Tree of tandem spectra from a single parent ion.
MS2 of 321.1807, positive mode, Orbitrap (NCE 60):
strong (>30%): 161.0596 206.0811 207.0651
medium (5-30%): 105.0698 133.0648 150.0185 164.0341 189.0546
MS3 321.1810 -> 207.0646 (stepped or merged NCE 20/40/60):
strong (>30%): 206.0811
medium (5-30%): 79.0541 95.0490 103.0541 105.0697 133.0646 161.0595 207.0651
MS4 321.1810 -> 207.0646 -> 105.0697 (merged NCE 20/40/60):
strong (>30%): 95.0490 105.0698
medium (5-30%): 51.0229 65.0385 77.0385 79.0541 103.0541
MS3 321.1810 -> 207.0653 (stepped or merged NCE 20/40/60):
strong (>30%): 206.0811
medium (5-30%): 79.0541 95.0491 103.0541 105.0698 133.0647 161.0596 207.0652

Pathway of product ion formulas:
C17H25N2O4+ -(C6H14N2)-> C11H11O4+ -(C3H2O4)-> C8H9+
adduct: [M+H]+
formula: C17H24N2O4
smiles: CC1CCOCCN1C(=O)c1coc2c1C(=O)NCC(C)(C)C2
